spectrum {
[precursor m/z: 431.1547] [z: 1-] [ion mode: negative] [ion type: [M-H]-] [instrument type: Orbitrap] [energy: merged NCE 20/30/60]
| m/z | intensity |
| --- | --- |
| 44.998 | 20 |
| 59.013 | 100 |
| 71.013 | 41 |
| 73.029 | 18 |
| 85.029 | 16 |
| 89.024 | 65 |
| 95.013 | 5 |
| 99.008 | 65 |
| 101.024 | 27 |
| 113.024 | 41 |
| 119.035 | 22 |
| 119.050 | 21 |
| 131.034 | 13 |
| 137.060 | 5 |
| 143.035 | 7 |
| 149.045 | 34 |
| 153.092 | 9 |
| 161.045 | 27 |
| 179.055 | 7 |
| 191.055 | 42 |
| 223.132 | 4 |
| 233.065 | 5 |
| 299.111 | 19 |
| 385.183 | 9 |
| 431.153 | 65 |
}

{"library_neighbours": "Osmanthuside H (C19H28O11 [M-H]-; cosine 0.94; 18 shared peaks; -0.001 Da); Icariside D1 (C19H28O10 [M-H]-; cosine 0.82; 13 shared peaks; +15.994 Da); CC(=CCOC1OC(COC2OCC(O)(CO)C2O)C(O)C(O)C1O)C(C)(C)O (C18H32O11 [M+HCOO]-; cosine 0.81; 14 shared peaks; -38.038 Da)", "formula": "C19H28O11", "fragments": "191.055 C7H11O6-; 161.045 C6H9O5-; 149.045 C5H9O5-; 113.024 C5H5O3-; 99.008 C4H3O3-; 89.024 C3H5O3-; 71.013 C3H3O2-; 59.013 C2H3O2-", "class": "Organic oxygen compounds > Organooxygen compounds > Carbohydrates and carbohydrate conjugates", "smiles": "OCC1OC(OCCc2ccc(O)cc2)C(OC2OCC(O)(CO)C2O)C(O)C1O", "name": "Darendoside A", "main_family": "Lamiaceae"}
